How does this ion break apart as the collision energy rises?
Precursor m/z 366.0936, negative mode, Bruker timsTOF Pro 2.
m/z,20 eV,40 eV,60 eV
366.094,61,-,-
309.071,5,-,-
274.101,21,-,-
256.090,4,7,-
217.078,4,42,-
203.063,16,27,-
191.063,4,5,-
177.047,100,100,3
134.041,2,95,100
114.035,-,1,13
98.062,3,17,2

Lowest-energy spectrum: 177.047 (C9H6FN2O-) on top. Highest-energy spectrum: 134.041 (C8H5FN-) on top.
ADDUCT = [M-H]-
FRAGMENTS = 274.101 C14H13FN3O2-, 217.078 C12H10FN2O-, 203.063 C11H8FN2O-, 177.047 C9H6FN2O-, 134.041 C8H5FN-, 114.035 C8H4N-, 98.062 C5H8NO-
FORMULA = C16H18FN3O4S
SMILES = CNC(=O)CC1CS(=O)(=O)CCN1C(=O)c1cc2c(F)cccc2[nH]1
